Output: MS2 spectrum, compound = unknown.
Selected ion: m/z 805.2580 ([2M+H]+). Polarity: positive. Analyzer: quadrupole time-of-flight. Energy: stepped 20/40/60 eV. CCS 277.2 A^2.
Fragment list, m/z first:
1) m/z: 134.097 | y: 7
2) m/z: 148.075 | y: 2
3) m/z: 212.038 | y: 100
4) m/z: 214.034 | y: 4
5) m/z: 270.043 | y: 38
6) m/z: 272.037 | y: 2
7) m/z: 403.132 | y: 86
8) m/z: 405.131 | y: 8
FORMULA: C20H22N2O5S
SMILES: CCNS(=O)(=O)c1ccc(C(=O)OCC(=O)N2CCCc3ccccc32)cc1
